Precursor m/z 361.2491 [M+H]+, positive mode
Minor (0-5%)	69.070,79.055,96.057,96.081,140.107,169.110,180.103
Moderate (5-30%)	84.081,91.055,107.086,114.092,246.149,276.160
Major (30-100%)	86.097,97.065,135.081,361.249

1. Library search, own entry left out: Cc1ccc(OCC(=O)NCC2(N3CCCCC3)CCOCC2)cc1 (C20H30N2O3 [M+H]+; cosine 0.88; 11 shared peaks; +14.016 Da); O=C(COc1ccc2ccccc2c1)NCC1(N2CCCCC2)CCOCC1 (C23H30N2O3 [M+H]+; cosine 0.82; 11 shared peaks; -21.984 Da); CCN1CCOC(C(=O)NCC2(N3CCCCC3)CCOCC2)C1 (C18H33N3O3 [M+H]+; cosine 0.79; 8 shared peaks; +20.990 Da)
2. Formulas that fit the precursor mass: C14H32N8OS (-0.4 ppm), C21H32N2O3 (+1.5 ppm), C16H33ClN6O (+3.8 ppm), C17H28N8O (+8.9 ppm); 20 CHNOPSFCl formulas within 10 ppm
3. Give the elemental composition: C21H32N2O3
4. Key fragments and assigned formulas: 276.160 C16H22NO3+; 135.081 C9H11O+; 97.065 C6H9O+; 91.055 C7H7+; 86.097 C5H12N+
5. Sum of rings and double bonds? 7
6. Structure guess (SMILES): C1CC(CNC(=O)C(C)Oc2ccc(C)cc2)(N2CCCCC2)CCO1
7. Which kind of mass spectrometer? Bruker timsTOF Pro 2
8. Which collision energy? 20/40/60 eV combined
9. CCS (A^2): 187.7
